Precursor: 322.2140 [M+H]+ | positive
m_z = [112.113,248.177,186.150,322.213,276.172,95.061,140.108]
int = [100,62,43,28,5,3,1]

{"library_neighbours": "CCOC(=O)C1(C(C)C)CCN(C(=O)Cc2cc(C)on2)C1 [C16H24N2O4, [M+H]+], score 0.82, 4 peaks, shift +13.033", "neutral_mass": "321.2052", "formula": "C17H27N3O3", "precursor_ion": "C17H28N3O3+", "fragments": "276.172 C15H22N3O2+, 248.177 C14H22N3O+, 186.150 C10H20NO2+, 112.113 C7H14N+, 95.061 C5H7N2+", "groups": "ester, amide, pyrrolidine, pyrazole", "smiles": "CCCC1(C(=O)OCC)CCCN1C(=O)CCc1cnn(C)c1", "name": "ethyl 1-[3-(1-methyl-1H-pyrazol-4-yl)propanoyl]-2-propylpyrrolidine-2-carboxylate", "instrument": "Bruker timsTOF Pro 2", "collision_energy": "20 eV", "ccs": "258.8"}
